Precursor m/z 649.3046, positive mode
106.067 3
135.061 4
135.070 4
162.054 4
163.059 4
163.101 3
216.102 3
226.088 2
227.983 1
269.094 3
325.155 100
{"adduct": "[2M+H]+", "formula": "C19H20N2O3", "fragments": "163.101 C10H13NO+; 135.070 C8H9NO+; 106.067 C7H8N+", "smiles": "CC1(C)Cc2cc(NC(=O)c3cc(C4CC4)[nH]c(=O)c3)ccc2O1", "instrument": "Bruker timsTOF Pro 2", "collision_energy": "60 eV", "ccs": "260.7"}
